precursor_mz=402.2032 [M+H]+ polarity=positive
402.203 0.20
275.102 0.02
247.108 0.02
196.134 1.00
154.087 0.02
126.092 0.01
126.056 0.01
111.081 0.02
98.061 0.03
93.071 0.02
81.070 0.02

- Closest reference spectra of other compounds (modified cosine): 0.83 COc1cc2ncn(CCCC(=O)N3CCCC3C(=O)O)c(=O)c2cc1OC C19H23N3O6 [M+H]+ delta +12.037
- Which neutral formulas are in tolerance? C14H33ClN5O4P (+0.1 ppm), C13H29ClFN7O4 (+1.4 ppm), C21H27N3O5 (+2.1 ppm), C15H28N7O4P (+4.7 ppm), C14H27F4N7S (-6.4 ppm); 85 CHNOPSFCl formulas within 10 ppm
- Anyone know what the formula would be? C21H27N3O5
- Major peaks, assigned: 196.134 C11H18NO2+
- SMILES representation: O=C(CCCn1cnc2cc(OC)c(OC)cc2c1=O)N1CCC2(CCOC2)C1
- Instrument: Bruker timsTOF Pro 2
- Energy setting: stepped 20/40/60 eV
- CCS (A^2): 189.3
